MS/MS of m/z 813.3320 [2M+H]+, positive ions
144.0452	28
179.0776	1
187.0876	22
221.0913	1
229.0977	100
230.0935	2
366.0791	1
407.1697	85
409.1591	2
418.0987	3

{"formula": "C20H21F3N4O2", "precursor_ion": "C40H43F6N8O4+", "fragments": "229.0977 C13H13N2O2+", "name": "7-{3-[3,5-dimethyl-1-(2,2,2-trifluoroethyl)-1H-pyrazol-4-yl]morpholine-4-carbonyl}-1H-indole", "smiles": "Cc1nn(CC(F)(F)F)c(C)c1C1COCCN1C(=O)c1cccc2cc[nH]c12", "instrument": "Bruker timsTOF Pro 2", "collision_energy": "40 eV", "ccs": "267.3"}
